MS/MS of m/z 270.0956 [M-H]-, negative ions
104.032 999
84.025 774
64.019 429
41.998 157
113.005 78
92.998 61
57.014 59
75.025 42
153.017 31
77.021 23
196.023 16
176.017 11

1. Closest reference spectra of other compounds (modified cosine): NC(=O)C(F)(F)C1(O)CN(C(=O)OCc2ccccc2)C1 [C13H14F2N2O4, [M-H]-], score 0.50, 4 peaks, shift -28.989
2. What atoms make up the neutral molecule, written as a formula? C10H16F3NO4
3. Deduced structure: CC(C)(C)OC(=O)NC(CCC(F)(F)F)C(=O)O
4. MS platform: Orbitrap ID-X
5. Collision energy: NCE 60
